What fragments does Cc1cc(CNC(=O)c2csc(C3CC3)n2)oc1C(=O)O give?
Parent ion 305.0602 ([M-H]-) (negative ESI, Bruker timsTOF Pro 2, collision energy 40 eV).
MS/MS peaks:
78.0341(0.03)
82.9963(0.07)
90.0348(0.04)
100.0232(0.03)
108.0458(0.02)
124.0228(1.00)
166.0195(0.03)
167.0284(0.95)
Collision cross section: 179.8
